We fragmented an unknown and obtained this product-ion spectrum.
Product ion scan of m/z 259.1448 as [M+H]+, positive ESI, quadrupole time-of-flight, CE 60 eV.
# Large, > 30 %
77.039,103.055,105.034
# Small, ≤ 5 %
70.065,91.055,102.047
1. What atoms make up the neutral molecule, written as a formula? C15H18N2O2
2. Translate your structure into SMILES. OCCN(Cc1ncc(-c2ccccc2)o1)C1CC1
